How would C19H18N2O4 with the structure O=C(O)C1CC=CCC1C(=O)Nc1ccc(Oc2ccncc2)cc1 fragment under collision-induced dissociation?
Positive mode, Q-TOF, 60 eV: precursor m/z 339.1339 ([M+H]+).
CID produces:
dominant: m/z 79.0430; 96.0455; 186.0799; 187.0876; 197.0721; 213.0665; 239.0822; 267.0774
intermediate: m/z 109.0535; 116.0509; 143.0738; 144.0455; 159.0929; 170.0609; 185.0718; 188.0835; 211.0878; 241.0981; 285.0884
minor: m/z 142.0659
